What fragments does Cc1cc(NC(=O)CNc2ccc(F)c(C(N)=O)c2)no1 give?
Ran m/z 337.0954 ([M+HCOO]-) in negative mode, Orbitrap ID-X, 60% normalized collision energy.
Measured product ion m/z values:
41.014 6 CHN2-
41.998 35 CNO-
44.998 3
67.030 4 C3H3N2-
82.017 9 C3H2N2O-
82.029 13 C4H4NO-
96.032 9 C4H4N2O-
97.040 100 C4H5N2O-
192.057 5
